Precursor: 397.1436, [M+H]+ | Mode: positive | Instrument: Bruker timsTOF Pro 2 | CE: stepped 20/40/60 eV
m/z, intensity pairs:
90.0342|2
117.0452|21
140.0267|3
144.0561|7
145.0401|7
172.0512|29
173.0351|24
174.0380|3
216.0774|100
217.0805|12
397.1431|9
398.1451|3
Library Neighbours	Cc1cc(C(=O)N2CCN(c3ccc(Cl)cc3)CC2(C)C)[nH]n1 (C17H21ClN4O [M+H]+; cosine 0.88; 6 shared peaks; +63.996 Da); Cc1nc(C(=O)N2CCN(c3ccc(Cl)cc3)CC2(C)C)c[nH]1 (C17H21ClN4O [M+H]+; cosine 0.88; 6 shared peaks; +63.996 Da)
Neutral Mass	396.1353
Candidate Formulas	C21H21ClN4O2 (+2.6 ppm), C13H25ClN6O4S (+4.2 ppm), C19H25O7P (+6.4 ppm); 159 CHNOPSFCl formulas within 10 ppm
Formula	C21H21ClN4O2
Fragments	216.0774 C11H10N3O2+, 173.0351 C9H5N2O2+, 172.0512 C9H6N3O+, 145.0401 C8H5N2O+, 144.0561 C8H6N3+, 117.0452 C7H5N2+
Smiles	CC1(C)CN(c2ccc(Cl)cc2)CCN1C(=O)c1coc(-c2cccnc2)n1
